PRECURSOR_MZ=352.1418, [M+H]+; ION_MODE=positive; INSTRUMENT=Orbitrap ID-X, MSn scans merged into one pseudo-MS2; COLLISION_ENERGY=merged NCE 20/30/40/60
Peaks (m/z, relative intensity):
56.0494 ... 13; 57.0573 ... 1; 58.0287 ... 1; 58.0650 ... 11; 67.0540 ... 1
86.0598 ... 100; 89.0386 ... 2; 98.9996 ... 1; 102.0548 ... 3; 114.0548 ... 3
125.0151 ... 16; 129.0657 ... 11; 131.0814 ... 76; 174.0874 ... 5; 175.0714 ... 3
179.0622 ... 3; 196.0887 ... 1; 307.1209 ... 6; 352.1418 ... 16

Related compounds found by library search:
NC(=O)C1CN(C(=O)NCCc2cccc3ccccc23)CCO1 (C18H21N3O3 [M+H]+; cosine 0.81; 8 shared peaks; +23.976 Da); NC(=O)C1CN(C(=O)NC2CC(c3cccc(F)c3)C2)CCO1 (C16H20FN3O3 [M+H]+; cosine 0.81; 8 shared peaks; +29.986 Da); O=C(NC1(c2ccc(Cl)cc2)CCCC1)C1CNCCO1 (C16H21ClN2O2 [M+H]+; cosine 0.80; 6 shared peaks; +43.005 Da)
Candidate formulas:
C11H23F2NO9 (+1.2 ppm), C17H22ClN3O3 (-1.3 ppm), C10H21F4N5O2S (-2.0 ppm), C18H17F4N3 (-3.8 ppm); 31 CHNOPSFCl formulas within 5 ppm
Anyone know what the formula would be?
C17H22ClN3O3
Exercise: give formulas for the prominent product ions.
131.0814 C5H11N2O2+; 129.0657 C5H9N2O2+; 125.0151 C7H6Cl+; 86.0598 C4H8NO+; 56.0494 C3H6N+
Tentative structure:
Clc1ccc(C2(CNC(=O)N3CCOC(C(N)=O)C3)CCC2)cc1
